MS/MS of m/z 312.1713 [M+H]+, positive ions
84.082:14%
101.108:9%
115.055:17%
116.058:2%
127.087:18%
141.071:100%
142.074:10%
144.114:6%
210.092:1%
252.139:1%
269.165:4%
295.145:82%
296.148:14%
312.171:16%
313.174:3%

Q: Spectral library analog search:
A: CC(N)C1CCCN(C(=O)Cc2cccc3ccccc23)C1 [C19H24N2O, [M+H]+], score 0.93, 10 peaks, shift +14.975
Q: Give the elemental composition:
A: C18H21N3O2
Q: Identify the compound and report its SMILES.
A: NC(=O)NC1CCN(C(=O)Cc2cccc3ccccc23)CC1
Q: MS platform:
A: Bruker timsTOF Pro 2
Q: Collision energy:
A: 20/40/60 eV combined
Q: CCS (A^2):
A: 173.5
